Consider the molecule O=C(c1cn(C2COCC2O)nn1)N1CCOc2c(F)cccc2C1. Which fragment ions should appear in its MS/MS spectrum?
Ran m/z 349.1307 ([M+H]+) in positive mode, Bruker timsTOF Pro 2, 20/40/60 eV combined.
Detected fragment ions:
strong (>30%): 111.056 156.066 225.099 349.131 [C16H18FN4O4+]
medium (5-30%): 125.041 [C7H6FO+] 155.095 166.067 [C9H9FNO+] 321.125
weak (<5%): 80.051 87.045 [C4H7O2+] 96.045 110.061 149.040 [C9H6FO+] 153.067 154.051 168.083 [C9H11FNO+] 182.057 [C7H8N3O3+] 197.092 277.099 293.131
CCS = 176.8
